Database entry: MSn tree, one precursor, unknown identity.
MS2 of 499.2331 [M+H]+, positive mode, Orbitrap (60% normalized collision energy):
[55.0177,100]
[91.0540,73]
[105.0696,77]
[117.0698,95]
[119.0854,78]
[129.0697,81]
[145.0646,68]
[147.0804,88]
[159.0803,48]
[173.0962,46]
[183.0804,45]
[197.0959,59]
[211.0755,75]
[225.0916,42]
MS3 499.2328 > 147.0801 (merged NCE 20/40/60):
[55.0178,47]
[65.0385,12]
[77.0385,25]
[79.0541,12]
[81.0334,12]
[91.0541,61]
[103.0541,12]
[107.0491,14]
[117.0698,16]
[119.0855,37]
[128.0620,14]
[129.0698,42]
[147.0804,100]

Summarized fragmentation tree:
C28H35O8+ -(C18H24O7)-> C10H11O+
- Chemical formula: C28H34O8
- Ontology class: Prenol lipids / Triterpenoids
- Classification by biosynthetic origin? Terpenoids; Triterpenoids; Limonoids
- Report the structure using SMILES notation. C1=CC(=O)C2(C)C(C(O)C3OC4CC(c5ccoc5)C(C)=C4C3(C)C2CC(=O)OC)C1(C)C(=O)OC
- Which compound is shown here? Deacetylnimbin
